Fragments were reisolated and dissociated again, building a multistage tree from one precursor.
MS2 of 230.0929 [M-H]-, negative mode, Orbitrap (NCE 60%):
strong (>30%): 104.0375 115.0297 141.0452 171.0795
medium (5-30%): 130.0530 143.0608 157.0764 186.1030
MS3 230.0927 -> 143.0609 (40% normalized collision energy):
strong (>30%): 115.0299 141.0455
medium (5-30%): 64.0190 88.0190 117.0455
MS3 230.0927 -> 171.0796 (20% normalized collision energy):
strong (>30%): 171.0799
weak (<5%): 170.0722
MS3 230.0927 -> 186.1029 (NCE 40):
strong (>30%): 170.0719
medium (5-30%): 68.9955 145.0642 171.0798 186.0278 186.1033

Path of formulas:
C12H12N3O2- -(C3H5NO2)-> C9H7N2-
C12H12N3O2- -(C2H3O2)-> C10H9N3-
C12H12N3O2- -(CO2)-> C11H12N3-
{"formula": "C12H13N3O2", "smiles": "Cc1nn(C)c2nc(C3CC3)cc(C(=O)O)c12"}
